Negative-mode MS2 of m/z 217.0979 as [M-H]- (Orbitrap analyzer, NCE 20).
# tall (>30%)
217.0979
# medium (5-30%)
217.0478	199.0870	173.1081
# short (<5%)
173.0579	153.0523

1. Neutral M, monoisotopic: 218.1055
2. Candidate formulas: C12H14N2O2 (-1.6 ppm), C7H15ClN6 (+2.3 ppm), C7H14F4N2O (+4.4 ppm)
3. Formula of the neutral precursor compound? C12H14N2O2
4. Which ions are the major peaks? 199.0870 C12H11N2O-, 173.1081 C11H13N2-
5. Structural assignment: CC(C)(Cc1nc2ccccc2[nH]1)C(=O)O
6. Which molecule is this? 3-(1H-1,3-benzodiazol-2-yl)-2,2-dimethylpropanoic acid
